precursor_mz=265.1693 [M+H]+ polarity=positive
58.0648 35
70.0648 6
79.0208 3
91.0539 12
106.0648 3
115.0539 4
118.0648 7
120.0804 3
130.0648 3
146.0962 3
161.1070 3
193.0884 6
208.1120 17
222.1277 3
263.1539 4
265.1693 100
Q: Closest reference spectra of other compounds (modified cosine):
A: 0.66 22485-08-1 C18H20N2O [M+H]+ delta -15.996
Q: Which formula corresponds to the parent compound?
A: C18H20N2
Q: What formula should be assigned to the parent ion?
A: C18H21N2+
Q: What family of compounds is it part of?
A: Benzazepines / Dibenzazepines
Q: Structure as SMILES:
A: c12ccccc1Cc1ccccc1C1CN(C)CCN21
Q: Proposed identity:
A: mianserin
Q: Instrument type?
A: Orbitrap ID-X
Q: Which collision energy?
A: merged NCE 20/45/60
